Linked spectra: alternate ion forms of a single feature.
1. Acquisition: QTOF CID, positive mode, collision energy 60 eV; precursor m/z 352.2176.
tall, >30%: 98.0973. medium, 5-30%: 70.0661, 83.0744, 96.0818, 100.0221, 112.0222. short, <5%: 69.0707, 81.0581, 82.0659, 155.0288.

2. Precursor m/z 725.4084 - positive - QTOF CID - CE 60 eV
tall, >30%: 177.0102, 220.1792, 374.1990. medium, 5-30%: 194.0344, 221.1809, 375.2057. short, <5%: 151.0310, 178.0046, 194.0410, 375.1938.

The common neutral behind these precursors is 351.2103 from 352.2176 as [M+H]+; 351.2096 from 725.4084 as [2M+Na]+.
Top-ranked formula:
C17H29N5OS
Assign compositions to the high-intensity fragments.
from the [2M+Na]+ precursor, 374.1990 C17H29N5NaOS+, 220.1792 C11H23N3Na+, 177.0102 C6H6N2NaOS+, 151.0310 C5H8N2NaS+
SMILES:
CN1CCC(N2CCC(NC(=O)NCCc3nccs3)CC2)CC1
